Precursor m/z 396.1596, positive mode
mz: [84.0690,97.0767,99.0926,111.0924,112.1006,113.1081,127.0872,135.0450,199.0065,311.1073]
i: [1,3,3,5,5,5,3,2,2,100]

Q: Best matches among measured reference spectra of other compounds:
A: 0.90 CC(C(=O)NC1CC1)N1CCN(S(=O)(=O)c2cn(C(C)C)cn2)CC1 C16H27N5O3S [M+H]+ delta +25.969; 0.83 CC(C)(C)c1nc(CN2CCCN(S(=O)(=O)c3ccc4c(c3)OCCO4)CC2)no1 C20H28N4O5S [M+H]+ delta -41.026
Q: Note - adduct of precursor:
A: [M+H]+
Q: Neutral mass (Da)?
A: 395.1515
Q: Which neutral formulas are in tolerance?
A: C18H25N3O5S (+2.1 ppm), C15H24ClF2N5O3 (-3.2 ppm), C15H29ClF3NO3S (+3.7 ppm), C14H21N9O3S (+8.9 ppm); 115 CHNOPSFCl formulas within 10 ppm
Q: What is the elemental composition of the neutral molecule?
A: C18H25N3O5S
Q: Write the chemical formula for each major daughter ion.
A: 311.1073 C14H19N2O4S+, 127.0872 C6H11N2O+, 113.1081 C6H13N2+, 112.1006 C6H12N2+, 111.0924 C6H11N2+, 97.0767 C5H9N2+
Q: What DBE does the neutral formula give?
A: 8
Q: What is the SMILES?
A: c1(S(=O)(=O)N2CCN(C(C)C(=O)NCC=C)CC2)ccc2c(c1)OCCO2
Q: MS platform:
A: Bruker timsTOF Pro 2
Q: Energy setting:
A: 40 eV
Q: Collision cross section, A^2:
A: 197.5
